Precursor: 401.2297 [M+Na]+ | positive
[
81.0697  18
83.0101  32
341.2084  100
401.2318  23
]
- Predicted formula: C22H34O5
- Give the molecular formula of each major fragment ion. 341.2084 C20H30NaO3+, 83.0101 C2H4NaO2+, 81.0697 C6H9+
- What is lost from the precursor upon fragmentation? C2H4O2 (acetic acid) to 341.2084
- Can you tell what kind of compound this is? Prenol lipids / Diterpenoids
- Anyone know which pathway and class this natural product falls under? Terpenoids; Diterpenoids
- In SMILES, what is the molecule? CC(=O)OCC1=CCC2C(C)(C)CCCC2(C)C12CCC(C)(CC(=O)O)O2
- Which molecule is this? 17-Acetoxygrindelic acid
- Where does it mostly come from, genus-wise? Grindelia
- Instrument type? Orbitrap ID-X
- Energy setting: NCE 45%
